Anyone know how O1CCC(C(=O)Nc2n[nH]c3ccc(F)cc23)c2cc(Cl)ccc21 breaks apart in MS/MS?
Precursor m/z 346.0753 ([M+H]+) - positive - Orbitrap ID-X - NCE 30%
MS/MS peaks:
139.031 3 C8H8Cl+
152.062 49 C7H7FN3+
167.026 100 C9H8ClO+
346.075 4 C17H14ClFN3O2+
